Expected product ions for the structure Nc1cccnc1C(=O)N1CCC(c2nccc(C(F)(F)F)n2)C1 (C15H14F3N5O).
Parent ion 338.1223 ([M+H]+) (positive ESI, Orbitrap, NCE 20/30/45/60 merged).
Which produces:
Large, >30%:
111.055 / 338.122 [C15H15F3N5O+] / 93.044 [C5H5N2+] / 139.050 / 189.063 [C8H8F3N2+]
Medium, 5-30%:
218.090 [C9H11F3N3+]
Small, <5%:
150.066 [C7H8N3O+] / 66.034 [C4H4N+] / 121.039 [C6H5N2O+] / 201.063 [C9H8F3N2+]
